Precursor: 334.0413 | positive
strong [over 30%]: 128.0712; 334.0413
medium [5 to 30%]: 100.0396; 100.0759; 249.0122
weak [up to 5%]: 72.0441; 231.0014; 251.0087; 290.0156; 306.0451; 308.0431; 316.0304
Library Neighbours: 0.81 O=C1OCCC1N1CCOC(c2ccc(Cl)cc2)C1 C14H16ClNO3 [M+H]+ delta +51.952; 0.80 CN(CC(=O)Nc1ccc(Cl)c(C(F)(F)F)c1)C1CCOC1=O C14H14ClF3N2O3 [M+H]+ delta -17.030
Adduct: [M+H]+
Formula: C14H14Cl2FNO3
Smiles: O=C1OCCC1N1CCOC(c2cc(F)c(Cl)cc2Cl)C1
Name: 3-[2-(2,4-dichloro-5-fluorophenyl)morpholin-4-yl]oxolan-2-one
Instrument: Bruker timsTOF Pro 2
Collision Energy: 20 eV
Ccs: 173.6
